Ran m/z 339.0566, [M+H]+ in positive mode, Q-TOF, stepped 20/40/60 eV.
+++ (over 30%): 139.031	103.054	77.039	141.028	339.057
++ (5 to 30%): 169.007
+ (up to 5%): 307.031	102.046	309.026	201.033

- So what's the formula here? C15H15ClN2O3S
- What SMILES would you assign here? c1(C)[nH]c(=O)nc(SCCc2ccccc2Cl)c1C(=O)OC
